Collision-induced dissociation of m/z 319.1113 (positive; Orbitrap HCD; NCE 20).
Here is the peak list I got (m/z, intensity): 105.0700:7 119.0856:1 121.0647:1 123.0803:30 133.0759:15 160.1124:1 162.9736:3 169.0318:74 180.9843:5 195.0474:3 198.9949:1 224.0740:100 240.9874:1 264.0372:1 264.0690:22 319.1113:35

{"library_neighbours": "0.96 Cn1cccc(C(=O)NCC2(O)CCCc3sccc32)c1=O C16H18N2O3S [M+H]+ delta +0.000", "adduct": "[M+H]+", "candidate_formulas": "C16H18N2O3S (+0.7 ppm), C10H24Cl2N4OS (-2.4 ppm), C13H16F2N2O5 (+4.1 ppm), C11H18F4N2O2S (+4.8 ppm), C21H15FO2 (-5.0 ppm); 34 CHNOPSFCl formulas within 5 ppm", "formula": "C16H18N2O3S", "smiles": "Cc1ccc(C)c(S(=O)(=O)N2CC(Oc3ccncc3)C2)c1"}
